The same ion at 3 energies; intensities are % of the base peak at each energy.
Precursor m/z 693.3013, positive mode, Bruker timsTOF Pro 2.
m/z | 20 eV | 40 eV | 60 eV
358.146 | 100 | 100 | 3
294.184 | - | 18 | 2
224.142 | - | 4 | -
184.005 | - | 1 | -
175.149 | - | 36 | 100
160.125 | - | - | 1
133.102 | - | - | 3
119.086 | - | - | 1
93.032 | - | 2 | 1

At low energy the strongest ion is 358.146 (C18H25NNaO3S+), but at high energy 175.149 (C13H19+) outgrows it.
ADDUCT	[2M+Na]+
FORMULA	C18H25NO3S
SMILES	c1(C)cc(CS(=O)(=O)Cc2c(C)cc(C(C)(C)C)cc2C)no1
